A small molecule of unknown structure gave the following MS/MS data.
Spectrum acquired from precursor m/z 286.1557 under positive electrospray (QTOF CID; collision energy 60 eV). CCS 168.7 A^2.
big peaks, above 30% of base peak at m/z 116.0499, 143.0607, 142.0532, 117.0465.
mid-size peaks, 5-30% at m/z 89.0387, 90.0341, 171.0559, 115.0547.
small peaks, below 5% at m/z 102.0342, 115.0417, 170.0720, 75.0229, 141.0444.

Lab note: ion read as [M+H]+, so M = 286.1557 - 1.0073 = 285.1484 Da.
Got 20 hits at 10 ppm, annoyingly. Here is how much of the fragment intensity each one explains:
C7H21FN7O2P +2.1 ppm, 48%
C16H19N3O2 +2.4 ppm, 85%
C9H16FN9O +7.9 ppm, 77%
Preferred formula C16H19N3O2 -- +2.4 ppm, RDBE 9, strongest fragment support.
Interpretation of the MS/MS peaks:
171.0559 C10H7N2O+, loss of C6H13NO
143.0607 C9H7N2+, loss of C7H13NO2
142.0532 C9H6N2+, loss of C7H14NO2
116.0499 C8H6N+, loss of C8H14N2O2
102.0342 C7H4N+, loss of C9H16N2O2
90.0341 C6H4N+, loss of C10H16N2O2
89.0387 C7H5+, loss of C9H15N3O2
Substructures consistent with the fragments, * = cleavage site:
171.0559 *C(=O)c1cccc(-n2cccn2)c1
143.0607 *c1cccc(-n2cccn2)c1
142.0532 *c1cccc(-n2cccn2)c1
With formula C16H19N3O2, the structure that explains the spectrum is CC1(C)COCCN1C(=O)c1cccc(-n2cccn2)c1.
